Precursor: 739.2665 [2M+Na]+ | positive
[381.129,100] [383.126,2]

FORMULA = C16H26N2O3S2
INSTRUMENT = Bruker timsTOF Pro 2
COLLISION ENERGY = 60 eV
CCS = 274.2
